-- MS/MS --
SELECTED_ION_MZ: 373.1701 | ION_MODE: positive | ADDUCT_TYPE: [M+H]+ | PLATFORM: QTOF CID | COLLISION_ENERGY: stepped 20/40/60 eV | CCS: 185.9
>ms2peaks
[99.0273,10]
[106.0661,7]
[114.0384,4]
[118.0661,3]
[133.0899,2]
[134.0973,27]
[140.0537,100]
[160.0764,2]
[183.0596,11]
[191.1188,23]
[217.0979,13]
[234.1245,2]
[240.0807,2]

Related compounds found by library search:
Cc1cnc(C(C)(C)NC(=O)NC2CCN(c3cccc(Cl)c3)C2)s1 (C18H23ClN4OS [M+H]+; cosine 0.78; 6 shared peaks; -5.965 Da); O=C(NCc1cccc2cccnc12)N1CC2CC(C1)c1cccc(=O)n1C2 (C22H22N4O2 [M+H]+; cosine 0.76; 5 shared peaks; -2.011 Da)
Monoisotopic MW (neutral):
372.1620
Which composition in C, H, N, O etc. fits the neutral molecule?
C19H24N4O2S
Formula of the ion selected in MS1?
C19H25N4O2S+
Structure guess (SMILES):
CC(NC(=O)NCC(=O)N1CCCc2ccccc21)c1sc(C)nc1C
